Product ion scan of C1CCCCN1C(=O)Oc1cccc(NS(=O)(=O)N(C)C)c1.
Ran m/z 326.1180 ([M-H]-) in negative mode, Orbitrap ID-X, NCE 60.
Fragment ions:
128.071 | 1.00
218.106 | 0.24
